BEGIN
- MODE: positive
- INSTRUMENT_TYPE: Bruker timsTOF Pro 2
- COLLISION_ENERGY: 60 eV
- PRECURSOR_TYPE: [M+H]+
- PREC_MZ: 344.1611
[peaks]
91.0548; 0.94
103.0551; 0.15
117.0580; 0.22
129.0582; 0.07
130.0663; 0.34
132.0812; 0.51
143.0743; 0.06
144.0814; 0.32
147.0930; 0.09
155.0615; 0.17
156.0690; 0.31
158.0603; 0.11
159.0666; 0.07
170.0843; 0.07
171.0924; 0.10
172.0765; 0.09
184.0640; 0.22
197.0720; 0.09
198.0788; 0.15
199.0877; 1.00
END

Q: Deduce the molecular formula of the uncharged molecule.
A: C18H21N3O4
Q: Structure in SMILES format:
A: Cc1ccccc1-n1ncc(C(=O)N2CCOC(CC(=O)O)C2)c1C
